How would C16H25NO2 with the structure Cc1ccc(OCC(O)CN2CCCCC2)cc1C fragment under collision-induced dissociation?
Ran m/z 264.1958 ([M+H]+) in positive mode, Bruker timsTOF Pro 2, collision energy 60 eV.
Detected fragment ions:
69.070 <0.04> [C5H9+]
70.065 <0.18> [C4H8N+]
77.039 <0.28> [C6H5+]
79.054 <0.20> [C6H7+]
82.066 <0.05> [C5H8N+]
83.072 <0.04> [C5H9N+]
84.081 <0.59> [C5H10N+]
91.054 <0.19> [C7H7+]
94.065 <0.04> [C6H8N+]
96.081 <0.11> [C6H10N+]
98.097 <1.00> [C6H12N+]
103.054 <0.14> [C8H7+]
105.070 <0.28> [C8H9+]
107.049 <0.05> [C7H7O+]
110.097 <0.10> [C7H12N+]
115.055 <0.04> [C9H7+]
117.069 <0.03> [C9H9+]
124.113 <0.12> [C8H14N+]
126.128 <0.10> [C8H16N+]
131.050 <0.04> [C9H7O+]
